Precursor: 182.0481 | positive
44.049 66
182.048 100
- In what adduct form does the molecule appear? [M+H-H2O]+
- Monoisotopic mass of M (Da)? 199.0512
- From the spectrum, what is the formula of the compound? C8H10ClN3O
- Report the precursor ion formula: C8H9ClN3+
- Fragment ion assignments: 44.049 C2H6N+
- Predicted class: Organoheterocyclic compounds > Pyridines and derivatives > Pyridinecarboxylic acids and derivatives
- Functional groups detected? amide; primary amine; pyridine; aryl chloride
- What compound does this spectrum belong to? Lazabemide
- Annotation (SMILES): NCCNC(=O)c1ccc(Cl)cn1
- Which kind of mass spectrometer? Orbitrap ID-X
- Energy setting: merged NCE 20/45/60
